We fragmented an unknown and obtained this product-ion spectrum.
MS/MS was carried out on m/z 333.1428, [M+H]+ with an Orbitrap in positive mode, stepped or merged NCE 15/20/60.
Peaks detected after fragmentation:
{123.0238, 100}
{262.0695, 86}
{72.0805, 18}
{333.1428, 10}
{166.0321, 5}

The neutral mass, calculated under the [M+H]+ assumption, is 333.1428 - 1.0073 = 332.1355 Da.
With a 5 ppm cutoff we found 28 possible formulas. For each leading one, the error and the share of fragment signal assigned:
C10H17FN8O4 -0.5 ppm, 100%
C18H21FN2OS -1.0 ppm, 100%
C11H21N6O4P -2.0 ppm, 98%
C15H19F3N2O3 +2.2 ppm, 98%
The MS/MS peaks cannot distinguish C18H21FN2OS from C10H17FN8O4. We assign C18H21FN2OS (-1.0 ppm error, RDBE 9).
Given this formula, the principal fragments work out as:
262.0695 C14H13FNOS+, loss of pyrrolidine (C4H9N)
166.0321 C8H8NOS+, loss of C10H14FN
123.0238 C7H4FO+, loss of C11H18N2S
72.0805 C4H10N+, loss of C14H12FNOS
Suggested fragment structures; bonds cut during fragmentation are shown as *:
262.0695 *Cc1c(NC(=O)c2ccccc2F)sc(C)c1C
166.0321 *Cc1c(NC(*)=O)sc(C)c1C
123.0238 *C(=O)c1ccccc1F
72.0805 *N1CCCC1
In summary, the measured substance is Cc1sc(NC(=O)c2ccccc2F)c(CN2CCCC2)c1C, of composition C18H21FN2OS.
